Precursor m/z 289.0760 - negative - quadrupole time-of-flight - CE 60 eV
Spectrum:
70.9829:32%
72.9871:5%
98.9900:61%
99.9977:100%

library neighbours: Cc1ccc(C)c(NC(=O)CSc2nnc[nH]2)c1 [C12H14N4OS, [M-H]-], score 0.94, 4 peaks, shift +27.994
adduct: [M-H]-
formula: C13H14N4O2S
smiles: COc1ccccc1N1CCC(Sc2nnc[nH]2)C1=O
